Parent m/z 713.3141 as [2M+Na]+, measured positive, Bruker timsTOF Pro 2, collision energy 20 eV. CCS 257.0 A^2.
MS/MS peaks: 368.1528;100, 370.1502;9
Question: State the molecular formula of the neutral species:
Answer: C17H23N5OS
Question: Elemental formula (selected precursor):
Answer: C34H46N10NaO2S2+
